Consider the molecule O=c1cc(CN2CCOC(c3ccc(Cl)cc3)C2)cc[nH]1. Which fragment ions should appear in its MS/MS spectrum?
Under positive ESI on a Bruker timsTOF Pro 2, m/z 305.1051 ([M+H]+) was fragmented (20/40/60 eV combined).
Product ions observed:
305.1054 -- 1.00 / 244.0530 -- 0.08 / 210.0697 -- 0.15 /
197.0609 -- 0.09 / 180.0576 -- 0.09 / 166.0422 -- 0.12 /
145.0896 -- 0.04 / 144.0810 -- 0.05 / 139.0316 -- 0.07 /
130.0660 -- 0.24 / 125.0158 -- 0.16 / 109.0535 -- 0.06 /
108.0451 -- 0.06 / 103.0553 -- 0.12 / 96.0453 -- 0.45 /
80.0495 -- 0.11 / 78.0343 -- 0.24
Collision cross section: 168.7
